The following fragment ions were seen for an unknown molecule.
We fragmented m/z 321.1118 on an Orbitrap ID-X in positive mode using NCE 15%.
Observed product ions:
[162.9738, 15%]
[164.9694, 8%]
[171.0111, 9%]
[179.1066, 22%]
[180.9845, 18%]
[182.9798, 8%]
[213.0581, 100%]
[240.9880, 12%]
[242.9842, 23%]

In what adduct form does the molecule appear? [M+NH4]+
Assigned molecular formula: C12H17NO6S
Output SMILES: Cc1cc(S(=O)(=O)NOCC(=O)O)ccc1OC(C)C
